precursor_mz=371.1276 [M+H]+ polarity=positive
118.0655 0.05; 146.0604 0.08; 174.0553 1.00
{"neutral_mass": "370.1197", "candidate_formulas": "C10H21ClFN8O2P (+1.5 ppm), C19H19ClN4O2 (+1.8 ppm), C11H20ClF5N4O2 (+2.2 ppm), C9H22F3N4O6P (-7.0 ppm), C14H17ClF2N8 (-8.0 ppm); 120 CHNOPSFCl formulas within 10 ppm", "formula": "C19H19ClN4O2", "fragments": "174.0553 C10H8NO2+, 146.0604 C9H8NO+, 118.0655 C8H8N+", "rdbe": "12", "smiles": "O=C1CCc2cc(C(=O)N3CCN(c4ccc(Cl)cn4)CC3)ccc2N1", "instrument": "Bruker timsTOF Pro 2", "collision_energy": "40 eV", "ccs": "188.8"}
